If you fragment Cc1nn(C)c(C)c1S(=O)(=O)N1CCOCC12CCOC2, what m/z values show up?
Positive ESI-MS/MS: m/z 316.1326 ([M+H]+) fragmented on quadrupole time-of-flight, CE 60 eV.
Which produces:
Intense, above 30% of base peak | 109.076 110.084
Moderate, 5-30% | 83.049 84.045 94.065 95.061 111.092 125.071 173.040
Faint, below 5% | 80.051 82.066 171.023
Ion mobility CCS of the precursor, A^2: 165.8
